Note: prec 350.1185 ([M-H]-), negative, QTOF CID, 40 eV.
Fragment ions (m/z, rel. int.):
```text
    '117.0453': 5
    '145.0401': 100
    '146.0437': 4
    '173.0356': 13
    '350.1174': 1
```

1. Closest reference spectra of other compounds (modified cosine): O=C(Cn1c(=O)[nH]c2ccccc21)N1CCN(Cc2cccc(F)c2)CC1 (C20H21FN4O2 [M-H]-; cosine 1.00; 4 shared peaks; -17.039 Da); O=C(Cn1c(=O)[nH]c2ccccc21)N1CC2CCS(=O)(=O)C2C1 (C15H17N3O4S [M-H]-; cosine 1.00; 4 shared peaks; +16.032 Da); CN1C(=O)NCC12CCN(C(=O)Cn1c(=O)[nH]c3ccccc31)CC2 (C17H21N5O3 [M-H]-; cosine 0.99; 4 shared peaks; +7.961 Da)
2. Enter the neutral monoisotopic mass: 351.1253
3. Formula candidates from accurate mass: C16H21N3O4S (+1.4 ppm), C11H16F3N7O3 (-2.6 ppm), C9H15F6N7O (+4.4 ppm), C13H25N3O4S2 (-8.2 ppm); 74 CHNOPSFCl formulas within 10 ppm
4. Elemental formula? C16H21N3O4S
5. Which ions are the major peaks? 173.0356 C9H5N2O2-; 145.0401 C8H5N2O-; 117.0453 C7H5N2-
6. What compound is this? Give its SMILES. CS(=O)(=O)CC1CCN(C(=O)Cn2c(=O)[nH]c3ccccc32)CC1
